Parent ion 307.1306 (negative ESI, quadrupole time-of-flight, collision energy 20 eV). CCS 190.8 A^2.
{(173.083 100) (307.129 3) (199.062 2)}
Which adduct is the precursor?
[M-H]-
Determine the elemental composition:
C16H16N6O
What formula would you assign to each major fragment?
173.083 C9H9N4-
Enter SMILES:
O=C(NCc1cccnc1)NCc1nc(-c2ccccc2)n[nH]1
